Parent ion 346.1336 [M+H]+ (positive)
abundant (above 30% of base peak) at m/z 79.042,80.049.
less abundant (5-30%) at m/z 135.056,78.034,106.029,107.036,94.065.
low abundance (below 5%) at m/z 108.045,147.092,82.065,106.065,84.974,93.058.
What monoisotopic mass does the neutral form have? 345.1259
Molecular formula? C16H19N5O2S
Predicted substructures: amide; pyridine; piperidine
Any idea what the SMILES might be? CCc1nnsc1C(=O)NC1CCN(C(=O)c2ccncc2)CC1
Title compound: 4-ethyl-N-[1-(pyridine-4-carbonyl)piperidin-4-yl]-1,2,3-thiadiazole-5-carboxamide
Instrument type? Bruker timsTOF Pro 2
Collision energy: 60 eV
CCS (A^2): 193.9
